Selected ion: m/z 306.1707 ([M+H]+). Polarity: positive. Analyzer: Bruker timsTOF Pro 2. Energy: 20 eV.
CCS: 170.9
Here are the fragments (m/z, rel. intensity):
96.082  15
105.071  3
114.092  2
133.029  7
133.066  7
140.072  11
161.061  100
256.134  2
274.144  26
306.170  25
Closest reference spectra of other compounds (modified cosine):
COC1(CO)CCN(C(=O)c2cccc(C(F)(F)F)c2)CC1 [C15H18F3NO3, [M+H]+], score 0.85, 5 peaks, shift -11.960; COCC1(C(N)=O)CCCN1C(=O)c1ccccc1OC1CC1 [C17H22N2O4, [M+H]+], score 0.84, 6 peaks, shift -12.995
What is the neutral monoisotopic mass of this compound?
305.1627
What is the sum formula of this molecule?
C17H23NO4
Top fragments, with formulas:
274.144 C16H20NO3+, 161.061 C10H9O2+, 140.072 C7H10NO2+, 133.066 C9H9O+, 133.029 C8H5O2+, 96.082 C6H10N+
Name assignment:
{4-methoxy-1-[2-(prop-2-en-1-yloxy)benzoyl]piperidin-4-yl}methanol
Give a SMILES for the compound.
C=CCOc1ccccc1C(=O)N1CCC(CO)(OC)CC1
